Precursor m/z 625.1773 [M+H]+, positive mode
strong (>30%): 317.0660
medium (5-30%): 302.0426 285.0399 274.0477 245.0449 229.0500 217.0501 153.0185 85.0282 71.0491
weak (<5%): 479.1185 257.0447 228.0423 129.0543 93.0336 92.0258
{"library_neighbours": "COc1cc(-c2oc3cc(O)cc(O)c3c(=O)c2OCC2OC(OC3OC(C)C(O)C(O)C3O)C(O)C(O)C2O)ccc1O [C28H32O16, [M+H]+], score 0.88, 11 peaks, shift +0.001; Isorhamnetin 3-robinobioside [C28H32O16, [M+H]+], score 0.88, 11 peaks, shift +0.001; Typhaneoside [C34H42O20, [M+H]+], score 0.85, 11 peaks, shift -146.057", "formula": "C28H32O16", "class": "Flavonoid glycosides", "np_class": "Shikimates and Phenylpropanoids; Flavonoids", "smiles": "COc1cc(-c2oc3cc(O)cc(O)c3c(=O)c2OC2OC(CO)C(O)C(O)C2OC2OC(C)C(O)C(O)C2O)ccc1O", "name": "Isorhamnetin 3-neohesperidoside", "instrument": "Orbitrap ID-X, MSn scans merged into one pseudo-MS2", "collision_energy": "stepped or merged NCE 15/20/40/60"}
